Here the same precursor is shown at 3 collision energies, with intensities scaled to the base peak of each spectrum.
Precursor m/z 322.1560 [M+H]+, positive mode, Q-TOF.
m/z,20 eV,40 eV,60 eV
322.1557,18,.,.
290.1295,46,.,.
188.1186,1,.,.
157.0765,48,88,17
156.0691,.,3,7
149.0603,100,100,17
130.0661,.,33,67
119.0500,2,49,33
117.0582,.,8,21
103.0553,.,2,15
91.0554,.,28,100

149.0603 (C9H9O2+) dominates at low energy and 91.0554 (C7H7+) at high energy.
Formula: C19H19N3O2
Smiles: c1(C(=O)NCc2ccccc2-n2cccn2)ccccc1COC
